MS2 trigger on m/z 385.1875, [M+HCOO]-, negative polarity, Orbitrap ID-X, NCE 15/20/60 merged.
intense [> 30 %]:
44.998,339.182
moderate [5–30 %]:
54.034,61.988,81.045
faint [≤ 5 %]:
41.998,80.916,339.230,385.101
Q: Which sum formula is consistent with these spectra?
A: C19H24N4O2
Q: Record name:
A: 1-METHYL-N-{[1-(3-METHYLBUTANOYL)-2,3-DIHYDRO-1H-INDOL-5-YL]METHYL}-1H-PYRAZOLE-5-CARBOXAMIDE
Q: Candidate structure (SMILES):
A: CC(C)CC(=O)N1CCc2cc(CNC(=O)c3ccnn3C)ccc21
